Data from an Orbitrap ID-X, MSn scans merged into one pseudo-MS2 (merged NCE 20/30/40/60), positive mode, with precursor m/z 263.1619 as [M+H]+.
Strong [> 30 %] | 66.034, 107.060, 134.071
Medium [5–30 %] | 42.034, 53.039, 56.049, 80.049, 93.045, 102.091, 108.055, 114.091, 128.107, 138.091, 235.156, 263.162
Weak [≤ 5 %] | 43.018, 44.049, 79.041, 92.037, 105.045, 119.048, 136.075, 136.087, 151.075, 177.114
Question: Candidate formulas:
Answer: C12H18N6O (+1.6 ppm), C9H19FN6O2 (-2.8 ppm), C10H23N4O2P (-4.7 ppm); 5 CHNOPSFCl formulas within 5 ppm
Question: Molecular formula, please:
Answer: C12H18N6O
Question: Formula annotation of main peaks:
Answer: 134.071 C7H8N3+; 114.091 C6H12NO+; 80.049 C5H6N+; 66.034 C4H4N+; 42.034 C2H4N+
Question: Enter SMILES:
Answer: CC1COCCN1Cc1cn(-c2cnn(C)c2)nn1
